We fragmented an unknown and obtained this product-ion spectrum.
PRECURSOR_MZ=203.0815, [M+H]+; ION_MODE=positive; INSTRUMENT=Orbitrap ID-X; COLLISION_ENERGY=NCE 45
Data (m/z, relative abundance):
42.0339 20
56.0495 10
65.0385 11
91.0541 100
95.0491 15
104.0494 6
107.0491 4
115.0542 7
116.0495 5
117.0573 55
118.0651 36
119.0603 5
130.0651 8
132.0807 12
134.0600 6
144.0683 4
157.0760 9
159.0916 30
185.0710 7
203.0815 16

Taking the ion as [M+H]+, the neutral mass is 203.0815 - 1.0073 = 202.0742 Da.
There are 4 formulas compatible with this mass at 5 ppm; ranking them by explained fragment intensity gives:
C11H10N2O2 0.0 ppm, 100%
C6H11ClN6 +4.2 ppm, 12%
C6H13F3N2S -4.6 ppm, 9%
Note: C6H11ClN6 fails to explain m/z 159.0916, but C11H10N2O2 accounts for it as C10H11N2+.
Going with C11H10N2O2 here - most fragments fit it, 0.0 ppm off, RDBE 8.
Key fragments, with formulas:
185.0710 C11H9N2O+, loss of water (H2O)
159.0916 C10H11N2+, loss of carbon dioxide (CO2)
157.0760 C10H9N2+, loss of formic acid (or H2O + CO) (CH2O2)
107.0491 C7H7O+, loss of C4H4N2O
95.0491 C6H7O+, loss of C5H4N2O
Bond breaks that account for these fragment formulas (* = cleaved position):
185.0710 *C(=O)c1ccc(-n2ccc(C)n2)cc1
159.0916 *c1ccc(-n2ccc(C)n2)cc1
157.0760 *c1ccc(-n2ccc(C)n2)cc1
107.0491 *C(=O)c1ccc(*)cc1
What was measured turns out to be Cc1ccn(-c2ccc(C(=O)O)cc2)n1, i.e. C11H10N2O2.
